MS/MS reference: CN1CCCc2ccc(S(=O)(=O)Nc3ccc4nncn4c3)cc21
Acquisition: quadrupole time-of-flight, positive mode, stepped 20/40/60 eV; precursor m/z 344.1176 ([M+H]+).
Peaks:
strong (>30%): 107.048 134.059 344.118 [C16H18N5O2S+]
medium (5-30%): 80.037 146.097 [C10H12N+] 211.067
weak (<5%): 118.065 [C8H8N+] 130.066 [C9H8N+] 131.073 [C9H9N+] 133.051 [C6H5N4+] 145.089 [C10H11N+] 194.064 [C10H12NOS+] 210.058 [C10H12NO2S+]
Collision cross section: 186.2
